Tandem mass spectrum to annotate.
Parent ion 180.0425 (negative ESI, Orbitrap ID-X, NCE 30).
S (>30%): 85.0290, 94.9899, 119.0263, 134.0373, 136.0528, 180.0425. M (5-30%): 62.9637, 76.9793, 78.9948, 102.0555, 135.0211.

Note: [M-H]- assumed; M = 180.0425 + 1.0073 = 181.0498 Da.
Taking C5H12NO4P from the 2 candidates at 5 ppm (-3.4 ppm error, RDBE 1).
Reading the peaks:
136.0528 C4H11NO2P-, loss of carbon dioxide (CO2)
134.0373 C4H9NO2P-, loss of formic acid (or H2O + CO) (CH2O2)
119.0263 C4H8O2P-, loss of CH3NO2
85.0290 C4H5O2-, loss of CH6NO2P
76.9793 CH2O2P-, loss of C4H9NO2
Here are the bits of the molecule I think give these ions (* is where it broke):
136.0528 *C(N)CCP(C)(=O)O
134.0373 *C(N)CCP(C)(=O)O
119.0263 *C(*)CCP(C)(=O)O
85.0290 *CCC(*)C(=O)O
Biosynthesis-based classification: Amino acids and Peptides > Small peptides
Answer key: Phosphinothricin (C5H12NO4P); SMILES CP(=O)(O)CCC(N)C(=O)O
Stereoisomers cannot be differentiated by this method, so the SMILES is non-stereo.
